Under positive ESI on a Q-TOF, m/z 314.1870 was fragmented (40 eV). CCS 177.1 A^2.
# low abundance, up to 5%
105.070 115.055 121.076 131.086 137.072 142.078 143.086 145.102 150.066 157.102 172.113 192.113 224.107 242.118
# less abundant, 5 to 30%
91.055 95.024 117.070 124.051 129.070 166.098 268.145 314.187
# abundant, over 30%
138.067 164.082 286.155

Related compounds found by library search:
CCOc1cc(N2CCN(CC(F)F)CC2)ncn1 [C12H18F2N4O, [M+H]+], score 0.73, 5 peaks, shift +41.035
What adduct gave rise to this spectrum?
[M+H]+
Molecule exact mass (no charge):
313.1790
Formula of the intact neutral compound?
C18H23N3O2
Calculated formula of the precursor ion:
C18H24N3O2+
Interpreted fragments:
286.155 C16H20N3O2+, 164.082 C8H10N3O+, 138.067 C6H8N3O+, 129.070 C10H9+, 124.051 C5H6N3O+
Identify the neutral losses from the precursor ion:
C2H4 (ethylene) to 286.155
RDB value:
9
In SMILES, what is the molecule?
CCOc1cc(N2CCC(c3ccccc3)C(CO)C2)ncn1
Name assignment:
[(3R,4R)-1-(6-ethoxypyrimidin-4-yl)-4-phenylpiperidin-3-yl]methanol
